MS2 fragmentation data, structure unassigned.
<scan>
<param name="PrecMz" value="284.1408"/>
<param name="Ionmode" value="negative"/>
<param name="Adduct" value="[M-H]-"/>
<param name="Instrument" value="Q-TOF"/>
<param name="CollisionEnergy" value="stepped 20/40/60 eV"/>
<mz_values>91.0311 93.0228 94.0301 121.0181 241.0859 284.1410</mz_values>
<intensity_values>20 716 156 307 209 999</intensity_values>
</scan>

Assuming [M-H]-, what neutral mass results? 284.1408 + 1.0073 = 285.1481 Da.
Taking C16H19N3O2 from the 22 candidates at 10 ppm (+1.2 ppm error, RDBE 9).
Here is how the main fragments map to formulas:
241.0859 C13H11N3O2-, loss of C3H7
121.0181 C6H3NO2-, loss of C10H15N2
94.0301 C5H4NO-, loss of C11H14N2O
93.0228 C5H3NO-, loss of C11H15N2O
Possible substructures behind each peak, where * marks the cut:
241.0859 *C(NC(=O)c1ccc(O)nc1)c1ncccc1C
121.0181 *C(=O)c1ccc(O)nc1
94.0301 *c1ccc(O)nc1
93.0228 *c1ccc(O)nc1
Identified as 6-hydroxy-N-[2-methyl-1-(3-methylpyridin-2-yl)propyl]pyridine-3-carboxamide (C16H19N3O2); SMILES: Cc1cccnc1C(NC(=O)c1ccc(O)nc1)C(C)C
